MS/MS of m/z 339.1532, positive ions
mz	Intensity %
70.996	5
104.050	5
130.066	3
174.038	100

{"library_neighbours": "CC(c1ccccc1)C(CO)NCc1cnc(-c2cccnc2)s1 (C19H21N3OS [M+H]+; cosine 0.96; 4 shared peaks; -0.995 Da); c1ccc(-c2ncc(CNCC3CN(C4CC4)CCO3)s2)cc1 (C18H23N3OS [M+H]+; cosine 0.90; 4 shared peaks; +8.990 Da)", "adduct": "[M+H]+", "neutral_mass": "338.1453", "candidate_formulas": "C20H22N2OS (+1.9 ppm), C19H24ClFO2 (+3.1 ppm), C14H24F2N2O3S (-4.9 ppm), C16H22N2O6 (-5.5 ppm), C17H26N2OS2 (-8.1 ppm); 51 CHNOPSFCl formulas within 10 ppm", "formula": "C20H22N2OS", "fragments": "174.038 C10H8NS+; 130.066 C9H8N+", "rdbe": "11", "smiles": "Cc1ccccc1CC(CO)NCc1cnc(-c2ccccc2)s1", "instrument": "Bruker timsTOF Pro 2", "collision_energy": "40 eV", "ccs": "180.9"}
